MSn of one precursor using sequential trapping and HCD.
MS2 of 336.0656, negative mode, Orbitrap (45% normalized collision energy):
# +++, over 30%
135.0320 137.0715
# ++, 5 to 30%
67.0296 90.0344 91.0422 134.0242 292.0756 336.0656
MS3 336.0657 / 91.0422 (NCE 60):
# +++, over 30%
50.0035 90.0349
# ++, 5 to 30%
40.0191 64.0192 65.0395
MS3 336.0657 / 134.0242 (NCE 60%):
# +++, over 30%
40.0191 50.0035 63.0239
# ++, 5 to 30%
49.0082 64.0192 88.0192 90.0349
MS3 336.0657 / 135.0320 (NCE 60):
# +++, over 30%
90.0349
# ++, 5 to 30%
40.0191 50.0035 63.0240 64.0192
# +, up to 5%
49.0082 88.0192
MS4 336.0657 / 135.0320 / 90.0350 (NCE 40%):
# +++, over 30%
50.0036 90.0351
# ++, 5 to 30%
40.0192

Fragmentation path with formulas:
C14H14N3O5S-, minus C8H9N2O5S gives C6H5N-
C14H14N3O5S-, minus C7H10N2O3S gives C7H4NO2-
C14H14N3O5S-, minus C7H9N2O3S gives C7H5NO2-, minus CHO2 gives C6H4N-
adduct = [M-H]-
formula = C14H15N3O5S
smiles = C1CC(n2cc(S(=O)(=O)Nc3ccc(C(=O)O)cc3)cn2)CO1
